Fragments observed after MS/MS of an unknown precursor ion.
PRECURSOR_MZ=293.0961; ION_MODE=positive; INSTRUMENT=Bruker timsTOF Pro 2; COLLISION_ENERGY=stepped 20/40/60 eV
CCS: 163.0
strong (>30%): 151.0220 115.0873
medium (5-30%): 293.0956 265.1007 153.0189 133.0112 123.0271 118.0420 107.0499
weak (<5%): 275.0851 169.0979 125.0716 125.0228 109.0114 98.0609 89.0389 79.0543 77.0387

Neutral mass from [M+H]+: 293.0961 - 1.0073 = 292.0888 Da.
Accurate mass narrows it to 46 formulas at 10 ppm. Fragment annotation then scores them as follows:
C6H18ClFN6O2S +1.3 ppm, 90%
C11H17FN2O4S -1.7 ppm, 97%
C14H16N2O3S +2.3 ppm, 97%
C9H17ClN6OS +5.2 ppm, 95%
C8H17N6O2PS +5.8 ppm, 100%
Rather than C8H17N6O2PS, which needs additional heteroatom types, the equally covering C14H16N2O3S is selected (+2.3 ppm, RDBE 8).
Interpreting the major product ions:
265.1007 C13H17N2O2S+, loss of carbon monoxide (CO)
151.0220 C8H7OS+, loss of C6H10N2O2
133.0112 C8H5S+, loss of C6H12N2O3
125.0716 C6H9N2O+, loss of C8H8O2S
123.0271 C7H7S+, loss of C7H10N2O3
118.0420 C8H6O+, loss of C6H11N2O2S
115.0873 C5H11N2O+, loss of C9H6O2S
107.0499 C7H7O+, loss of C7H10N2O2S
98.0609 C5H8NO+, loss of C9H9NO2S
Which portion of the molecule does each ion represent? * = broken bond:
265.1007 *C(CCN(*)C)NC(=O)C1CSc2ccccc2O1
151.0220 *C1CSc2ccccc2O1
123.0271 *CSc1ccccc1*
115.0873 *NC1CCN(C)C1=O
Structure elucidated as CN1CCC(NC(=O)C2CSc3ccccc3O2)C1=O; its formula is C14H16N2O3S.
